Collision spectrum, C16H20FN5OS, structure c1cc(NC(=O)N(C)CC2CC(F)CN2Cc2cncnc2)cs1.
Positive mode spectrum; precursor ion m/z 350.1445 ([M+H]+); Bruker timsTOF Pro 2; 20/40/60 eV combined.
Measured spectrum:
m/z 66.0345: 3; m/z 80.0501: 2
m/z 93.0453: 35; m/z 95.0614: 3
m/z 98.0065: 2; m/z 122.0719: 2
m/z 126.0013: 7; m/z 131.0984: 10
m/z 157.0774: 7; m/z 194.1092: 100
m/z 225.1518: 78; m/z 251.1309: 4
m/z 350.1452: 12
Ion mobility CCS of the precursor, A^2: 178.7
